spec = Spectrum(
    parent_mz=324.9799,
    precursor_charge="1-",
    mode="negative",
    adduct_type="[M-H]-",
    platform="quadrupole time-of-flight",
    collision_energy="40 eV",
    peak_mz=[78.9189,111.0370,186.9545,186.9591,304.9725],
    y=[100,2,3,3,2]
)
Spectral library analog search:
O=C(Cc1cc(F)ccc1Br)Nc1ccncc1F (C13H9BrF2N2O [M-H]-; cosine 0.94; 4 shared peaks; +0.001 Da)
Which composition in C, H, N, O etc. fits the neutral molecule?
C13H9BrF2N2O
Enter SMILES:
O=C(Cc1ccc(Br)c(F)c1)Nc1ccncc1F
